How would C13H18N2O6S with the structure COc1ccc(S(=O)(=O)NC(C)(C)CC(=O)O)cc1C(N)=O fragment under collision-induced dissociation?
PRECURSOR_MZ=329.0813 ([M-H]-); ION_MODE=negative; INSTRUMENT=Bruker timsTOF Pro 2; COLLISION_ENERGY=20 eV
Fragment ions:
- INTENSE: 229.029 [C8H9N2O4S-]; 329.082 [C13H17N2O6S-]
- MODERATE: 186.023 [C7H8NO3S-]; 269.061 [C11H13N2O4S-]
Ion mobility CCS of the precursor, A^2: 166.7
